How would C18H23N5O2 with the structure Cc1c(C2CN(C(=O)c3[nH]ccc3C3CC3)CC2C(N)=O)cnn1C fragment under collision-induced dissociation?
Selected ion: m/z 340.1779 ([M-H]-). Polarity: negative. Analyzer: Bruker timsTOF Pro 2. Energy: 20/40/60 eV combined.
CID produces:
big peaks, 30-100%: 149.0717 [C8H9N2O-] 340.1780 [C18H22N5O2-] | mid-size peaks, 5-30%: 106.0663 [C7H8N-] 161.0715 [C9H9N2O-] | small peaks, 0-5%: 131.0610 [C8H7N2-] 147.0561 [C8H7N2O-] 164.0823 [C8H10N3O-] 190.0979 [C10H12N3O-] 295.1568 [C17H19N4O-] 297.1724 [C17H21N4O-]
